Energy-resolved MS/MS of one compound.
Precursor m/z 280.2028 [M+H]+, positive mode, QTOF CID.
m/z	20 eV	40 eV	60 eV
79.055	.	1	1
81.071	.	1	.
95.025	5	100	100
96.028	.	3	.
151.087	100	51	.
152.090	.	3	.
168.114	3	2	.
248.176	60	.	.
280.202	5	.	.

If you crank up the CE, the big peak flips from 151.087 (C8H11N2O+) to 95.025 (C4H3N2O+).
{"fragments": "248.176 C14H22N3O+; 151.087 C8H11N2O+; 95.025 C4H3N2O+", "formula": "C15H25N3O2", "smiles": "COC1(C(C)NC(=O)c2cnn(CC(C)C)c2)CCC1", "name": "N-[1-(1-methoxycyclobutyl)ethyl]-1-(2-methylpropyl)-1H-pyrazole-4-carboxamide"}
